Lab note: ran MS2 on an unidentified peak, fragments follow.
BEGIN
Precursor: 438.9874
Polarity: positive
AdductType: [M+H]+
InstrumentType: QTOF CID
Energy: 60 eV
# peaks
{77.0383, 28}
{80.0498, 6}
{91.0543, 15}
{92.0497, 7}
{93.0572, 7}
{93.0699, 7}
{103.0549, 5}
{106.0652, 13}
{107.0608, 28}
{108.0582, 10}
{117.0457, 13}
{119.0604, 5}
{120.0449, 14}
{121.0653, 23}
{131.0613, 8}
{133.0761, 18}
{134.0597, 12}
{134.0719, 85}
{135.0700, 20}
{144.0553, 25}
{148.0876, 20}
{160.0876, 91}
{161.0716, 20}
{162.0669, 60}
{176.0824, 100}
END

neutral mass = 437.9798
formula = C16H12BrFN4O3S
rdbe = 12
groups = nitrile; sulfonamide; benzene ring; furan; pyrazole; aryl fluoride; aryl bromide
smiles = c1c(Br)c(C#N)cc(F)c1S(=O)(=O)Nc1[nH]nc(-c2ccc(C)o2)c1C
